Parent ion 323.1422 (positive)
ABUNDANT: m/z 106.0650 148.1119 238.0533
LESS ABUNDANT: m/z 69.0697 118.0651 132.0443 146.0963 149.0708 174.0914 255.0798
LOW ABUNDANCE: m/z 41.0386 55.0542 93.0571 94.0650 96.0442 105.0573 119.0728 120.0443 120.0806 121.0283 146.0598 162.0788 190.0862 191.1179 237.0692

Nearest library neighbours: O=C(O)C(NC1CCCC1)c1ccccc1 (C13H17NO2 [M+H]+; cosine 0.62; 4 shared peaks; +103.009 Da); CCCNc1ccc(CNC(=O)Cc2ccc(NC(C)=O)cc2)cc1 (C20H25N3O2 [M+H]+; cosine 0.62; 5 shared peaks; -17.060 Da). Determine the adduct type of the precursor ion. [M+H]+. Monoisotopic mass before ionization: 322.1351. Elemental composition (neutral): C16H22N2O3S. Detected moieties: amide, aniline nitrogen, sulfonamide, benzene ring. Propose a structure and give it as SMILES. O=C(NC1CCCC1)c1ccc(N2CCCCS2(=O)=O)cc1. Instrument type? Orbitrap ID-X. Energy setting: NCE 60.
